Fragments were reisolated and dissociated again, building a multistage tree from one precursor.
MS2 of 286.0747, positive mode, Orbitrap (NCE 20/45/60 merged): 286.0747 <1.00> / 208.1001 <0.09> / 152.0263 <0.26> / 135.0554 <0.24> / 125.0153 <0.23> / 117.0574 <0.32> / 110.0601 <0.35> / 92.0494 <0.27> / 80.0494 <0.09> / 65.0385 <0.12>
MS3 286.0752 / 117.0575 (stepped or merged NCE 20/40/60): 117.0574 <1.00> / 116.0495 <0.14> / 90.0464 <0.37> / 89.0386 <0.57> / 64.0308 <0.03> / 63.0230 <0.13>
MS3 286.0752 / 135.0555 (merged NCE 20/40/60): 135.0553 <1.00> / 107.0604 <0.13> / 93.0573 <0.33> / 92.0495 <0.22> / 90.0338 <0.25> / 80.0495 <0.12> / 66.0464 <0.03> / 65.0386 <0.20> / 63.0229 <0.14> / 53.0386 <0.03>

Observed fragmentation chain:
C15H13ClN3O+, minus C7H6ClN2O gives C8H7N+
1. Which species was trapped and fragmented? [M+H]+
2. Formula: C15H12ClN3O
3. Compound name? SIRT7 inhibitor 97491
4. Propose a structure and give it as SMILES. Nc1cccc(Nc2ncc(-c3ccc(Cl)cc3)o2)c1
